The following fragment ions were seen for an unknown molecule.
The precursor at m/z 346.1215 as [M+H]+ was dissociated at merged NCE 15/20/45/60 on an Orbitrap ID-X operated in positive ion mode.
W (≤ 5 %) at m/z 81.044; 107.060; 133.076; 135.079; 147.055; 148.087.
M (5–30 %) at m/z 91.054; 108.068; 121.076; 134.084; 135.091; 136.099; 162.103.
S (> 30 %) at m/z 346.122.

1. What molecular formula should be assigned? C17H19N3O3S
2. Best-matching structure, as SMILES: CC(=O)c1ccc(S(=O)(=O)N2CCn3nc(C4CC4)cc3C2)cc1
